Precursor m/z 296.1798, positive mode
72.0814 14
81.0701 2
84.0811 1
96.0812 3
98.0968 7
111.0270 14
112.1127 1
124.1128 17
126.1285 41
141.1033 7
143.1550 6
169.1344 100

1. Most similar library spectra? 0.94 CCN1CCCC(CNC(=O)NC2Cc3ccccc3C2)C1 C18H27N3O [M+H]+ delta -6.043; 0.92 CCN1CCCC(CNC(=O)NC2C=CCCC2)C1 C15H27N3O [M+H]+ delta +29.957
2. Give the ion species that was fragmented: [M+H]+
3. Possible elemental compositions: C15H25N3OS (+2.3 ppm), C11H25N3O6 (-6.1 ppm), C8H22FN9S (+7.6 ppm), C15H22FN3O2 (+9.9 ppm); 16 CHNOPSFCl formulas within 10 ppm
4. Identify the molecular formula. C15H25N3OS
5. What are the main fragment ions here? 169.1344 C9H17N2O+, 126.1285 C8H16N+, 124.1128 C8H14N+
6. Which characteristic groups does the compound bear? tertiary amine; urea; piperidine; thiophene
7. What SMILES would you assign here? CCN1CCCC(CNC(=O)NCCc2cccs2)C1
8. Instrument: Bruker timsTOF Pro 2
9. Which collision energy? 40 eV
10. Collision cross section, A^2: 169.9
